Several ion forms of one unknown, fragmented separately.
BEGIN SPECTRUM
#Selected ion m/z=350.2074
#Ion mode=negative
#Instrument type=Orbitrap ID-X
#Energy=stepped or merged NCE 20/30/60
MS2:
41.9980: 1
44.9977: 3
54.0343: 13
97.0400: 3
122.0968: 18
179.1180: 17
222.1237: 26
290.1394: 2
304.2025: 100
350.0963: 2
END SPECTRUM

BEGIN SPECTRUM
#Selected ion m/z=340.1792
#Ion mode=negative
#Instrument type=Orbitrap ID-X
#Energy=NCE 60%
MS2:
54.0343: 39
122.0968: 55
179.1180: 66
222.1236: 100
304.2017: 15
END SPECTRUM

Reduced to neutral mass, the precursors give 305.2092 from 350.2074 as [M+HCOO]-, 305.2098 from 340.1792 as [M+Cl]-.
- Proposed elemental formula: C17H27N3O2
- Fragment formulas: from the [M+Cl]- precursor, 304.2017 C17H26N3O2-, 222.1236 C11H16N3O2-, 179.1180 C10H15N2O-
- What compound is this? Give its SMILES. CNc1cc(=O)n(C2CCCCC2)c(=O)n1C1CCCCC1
